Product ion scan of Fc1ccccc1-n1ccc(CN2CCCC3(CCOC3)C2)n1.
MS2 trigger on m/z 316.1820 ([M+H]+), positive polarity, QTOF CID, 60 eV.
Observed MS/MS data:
      mass  Abundance        ion
    95.030        344     C6H4F+
   101.039        135
   107.030         77
   122.041        400
   128.050        339
   134.041        308
   135.048        999
   148.057        495
   155.061        100   C10H7N2+
   174.059         89  C10H7FN2+
   175.067        825  C10H8FN2+
CCS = 173.4
